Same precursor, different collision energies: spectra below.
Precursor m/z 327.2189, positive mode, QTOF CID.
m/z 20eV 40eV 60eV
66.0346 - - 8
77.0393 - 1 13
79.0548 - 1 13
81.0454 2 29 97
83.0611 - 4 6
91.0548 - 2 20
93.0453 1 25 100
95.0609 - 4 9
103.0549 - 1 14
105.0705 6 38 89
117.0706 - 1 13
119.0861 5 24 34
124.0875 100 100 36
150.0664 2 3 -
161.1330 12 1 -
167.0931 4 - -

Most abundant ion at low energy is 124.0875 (C6H10N3+); at high energy it is 93.0453 (C5H5N2+).
{"adduct": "[M+H]+", "fragments": "161.1330 C12H17+, 124.0875 C6H10N3+, 105.0705 C8H9+, 103.0549 C8H7+, 93.0453 C5H5N2+, 91.0548 C7H7+, 81.0454 C4H5N2+, 79.0548 C6H7+", "formula": "C19H26N4O", "smiles": "Cc1cccc(C(NC(=O)N(C)Cc2cnccn2)C(C)(C)C)c1", "name": "1-[2,2-dimethyl-1-(3-methylphenyl)propyl]-3-methyl-3-[(pyrazin-2-yl)methyl]urea"}
